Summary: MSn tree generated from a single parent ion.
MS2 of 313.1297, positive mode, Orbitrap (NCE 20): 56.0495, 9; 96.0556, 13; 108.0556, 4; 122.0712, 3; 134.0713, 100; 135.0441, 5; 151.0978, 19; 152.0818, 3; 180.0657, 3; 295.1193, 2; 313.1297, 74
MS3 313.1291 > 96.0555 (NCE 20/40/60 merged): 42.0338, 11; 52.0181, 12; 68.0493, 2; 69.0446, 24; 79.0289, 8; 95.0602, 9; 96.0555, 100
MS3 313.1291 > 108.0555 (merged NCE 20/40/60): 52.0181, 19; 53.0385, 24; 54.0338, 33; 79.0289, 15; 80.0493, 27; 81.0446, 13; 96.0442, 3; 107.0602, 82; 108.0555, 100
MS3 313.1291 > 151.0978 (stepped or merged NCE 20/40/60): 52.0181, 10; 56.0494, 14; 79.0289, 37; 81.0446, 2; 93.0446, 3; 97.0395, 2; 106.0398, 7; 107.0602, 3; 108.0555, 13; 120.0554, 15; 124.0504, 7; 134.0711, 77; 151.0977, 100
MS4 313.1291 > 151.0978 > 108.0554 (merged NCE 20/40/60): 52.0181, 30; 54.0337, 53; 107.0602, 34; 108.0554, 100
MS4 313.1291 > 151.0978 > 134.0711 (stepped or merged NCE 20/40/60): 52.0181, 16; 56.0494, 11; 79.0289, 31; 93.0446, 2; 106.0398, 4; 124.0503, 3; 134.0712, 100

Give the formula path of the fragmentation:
C16H17N4O3+ -(C12H11NO3)-> C4H6N3+
C16H17N4O3+ -(C11H11NO3)-> C5H6N3+
C16H17N4O3+ -(C9H6O3)-> C7H11N4+ -(C2H5N)-> C5H6N3+
C16H17N4O3+ -(C9H6O3)-> C7H11N4+ -(H3N)-> C7H8N3+
Give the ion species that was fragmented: [M+H]+. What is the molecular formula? C16H16N4O3. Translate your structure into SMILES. O=C(Cc1ccc2c(c1)OCO2)N1CC(Nc2ccncn2)C1.
